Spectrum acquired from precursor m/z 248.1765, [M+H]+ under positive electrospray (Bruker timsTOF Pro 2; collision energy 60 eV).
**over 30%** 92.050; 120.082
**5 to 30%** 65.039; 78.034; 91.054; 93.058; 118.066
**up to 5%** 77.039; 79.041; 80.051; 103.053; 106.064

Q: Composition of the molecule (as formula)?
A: C14H21N3O
Q: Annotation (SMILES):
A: CC1CN(C(=O)CCCc2ccccn2)CCN1
